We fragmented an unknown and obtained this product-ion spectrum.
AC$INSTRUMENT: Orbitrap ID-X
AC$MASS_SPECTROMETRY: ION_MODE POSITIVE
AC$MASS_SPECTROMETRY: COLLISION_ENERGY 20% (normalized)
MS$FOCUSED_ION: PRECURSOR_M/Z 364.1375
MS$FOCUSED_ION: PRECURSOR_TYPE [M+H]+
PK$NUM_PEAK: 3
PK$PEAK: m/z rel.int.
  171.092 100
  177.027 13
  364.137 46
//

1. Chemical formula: C17H16F3N5O
2. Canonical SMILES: Cn1cc(C(=O)NCCc2ccn(-c3ccccc3)n2)c(C(F)(F)F)n1
